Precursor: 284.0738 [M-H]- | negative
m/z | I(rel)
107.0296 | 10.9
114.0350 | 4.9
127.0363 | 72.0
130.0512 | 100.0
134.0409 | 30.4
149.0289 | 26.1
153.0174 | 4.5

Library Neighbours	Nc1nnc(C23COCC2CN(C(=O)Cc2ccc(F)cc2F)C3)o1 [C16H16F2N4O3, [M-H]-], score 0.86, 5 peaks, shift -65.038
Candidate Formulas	C13H13F2NO4 (-0.7 ppm), C10H20ClNO4S (+3.2 ppm), C14H14F3NS (+4.1 ppm), C19H11NO2 (+7.4 ppm), C9H9F2N7O2 (+8.8 ppm); 33 CHNOPSFCl formulas within 10 ppm
Formula	C13H13F2NO4
Fragments	153.0174 C8H3F2O-, 134.0409 C8H5FN-, 130.0512 C5H8NO3-, 127.0363 C7H5F2-, 107.0296 C7H4F-
Groups	carboxylic acid; amide; benzene ring; morpholine; aryl fluoride
Smiles	O=C(O)C1CN(C(=O)Cc2c(F)cccc2F)CCO1
Instrument	Bruker timsTOF Pro 2
Collision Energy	60 eV
Ccs	184.6
